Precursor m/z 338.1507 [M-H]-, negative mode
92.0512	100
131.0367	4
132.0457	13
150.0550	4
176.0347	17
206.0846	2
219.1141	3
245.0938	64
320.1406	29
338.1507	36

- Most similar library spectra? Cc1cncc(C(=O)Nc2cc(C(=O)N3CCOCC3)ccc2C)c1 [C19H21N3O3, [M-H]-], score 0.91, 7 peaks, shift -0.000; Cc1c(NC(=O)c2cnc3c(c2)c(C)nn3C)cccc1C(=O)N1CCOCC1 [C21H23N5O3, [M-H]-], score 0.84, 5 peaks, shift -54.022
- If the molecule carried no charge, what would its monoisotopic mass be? 339.1583
- Formulas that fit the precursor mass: C19H21N3O3 (-0.9 ppm), C14H24F3N3OS (-3.7 ppm), C12H26FN5OS2 (+5.0 ppm), C14H27ClFN3OS (+9.5 ppm); 45 CHNOPSFCl formulas within 10 ppm
- Which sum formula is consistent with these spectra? C19H21N3O3
- Parent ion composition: C19H20N3O3-
- Annotate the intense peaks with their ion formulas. 320.1406 C19H18N3O2-; 245.0938 C13H13N2O3-; 92.0512 C6H6N-
- SMILES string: c1c(C(=O)N2CCOCC2)ccc(C)c1NC(=O)c1cnccc1C
- Instrument: Bruker timsTOF Pro 2
- Energy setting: 40 eV
- Collision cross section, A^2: 184.7
